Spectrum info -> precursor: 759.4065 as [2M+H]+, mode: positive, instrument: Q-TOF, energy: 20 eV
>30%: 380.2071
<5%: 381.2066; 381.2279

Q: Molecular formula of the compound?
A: C21H25N5O2
Q: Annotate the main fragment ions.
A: 380.2071 C21H26N5O2+
